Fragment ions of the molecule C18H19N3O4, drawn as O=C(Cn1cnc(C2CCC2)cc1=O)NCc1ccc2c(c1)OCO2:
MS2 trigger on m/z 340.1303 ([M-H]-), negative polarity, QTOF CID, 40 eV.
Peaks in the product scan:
82.017  36
83.025  13
107.062  4 C6H7N2-
108.045  6 C6H6NO-
121.041  24 C6H5N2O-
135.057  100 C7H7N2O-
149.073  27 C8H9N2O-
163.088  25 C9H11N2O-
CCS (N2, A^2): 189.1
